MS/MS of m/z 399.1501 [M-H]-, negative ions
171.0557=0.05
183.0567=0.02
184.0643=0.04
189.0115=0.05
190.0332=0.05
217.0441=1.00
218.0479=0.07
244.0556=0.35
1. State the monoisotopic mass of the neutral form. 400.1569
2. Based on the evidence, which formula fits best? C20H24N4O3S
3. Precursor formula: C20H23N4O3S-
4. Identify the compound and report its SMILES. C(NC(=O)Nc1nc(-c2ccc3c(c2)CCC(=O)N3)cs1)C1(C)CCOCC1
5. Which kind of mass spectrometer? Bruker timsTOF Pro 2
6. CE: 40 eV
7. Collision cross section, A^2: 210.2
